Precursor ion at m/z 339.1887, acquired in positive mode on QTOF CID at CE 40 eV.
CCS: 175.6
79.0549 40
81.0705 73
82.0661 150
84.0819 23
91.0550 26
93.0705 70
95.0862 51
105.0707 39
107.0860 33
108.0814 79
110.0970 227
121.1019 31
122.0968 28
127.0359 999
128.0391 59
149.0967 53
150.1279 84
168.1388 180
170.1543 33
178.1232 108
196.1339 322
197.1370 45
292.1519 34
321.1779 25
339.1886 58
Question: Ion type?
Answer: [M+H]+
Question: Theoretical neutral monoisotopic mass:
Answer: 338.1806
Question: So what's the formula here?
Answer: C18H24F2N2O2
Question: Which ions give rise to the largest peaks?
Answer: 196.1339 C11H18NO2+, 127.0359 C7H5F2+, 110.0970 C7H12N+
Question: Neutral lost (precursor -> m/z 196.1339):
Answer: C7H7F2N
Question: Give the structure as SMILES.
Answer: N(Cc1ccc(F)cc1F)C(=O)C1CCOC1CC1CCNCC1
